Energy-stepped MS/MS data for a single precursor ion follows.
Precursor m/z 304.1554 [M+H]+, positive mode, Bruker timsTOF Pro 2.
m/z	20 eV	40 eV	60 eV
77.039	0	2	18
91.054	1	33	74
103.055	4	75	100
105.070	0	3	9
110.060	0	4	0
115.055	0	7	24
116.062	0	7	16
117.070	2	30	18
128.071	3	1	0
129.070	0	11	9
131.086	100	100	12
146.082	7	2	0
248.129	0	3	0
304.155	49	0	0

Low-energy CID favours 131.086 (C10H11+), whereas high-energy CID favours 103.055 (C8H7+).
1. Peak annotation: 131.086 C10H11+, 129.070 C10H9+, 117.070 C9H9+, 116.062 C9H8+, 115.055 C9H7+, 103.055 C8H7+, 91.054 C7H7+, 77.039 C6H5+
2. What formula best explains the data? C17H21NO4
3. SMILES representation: C1(C(=O)N2CCC(O)(C(=O)O)CC2)(c2ccccc2)CCC1
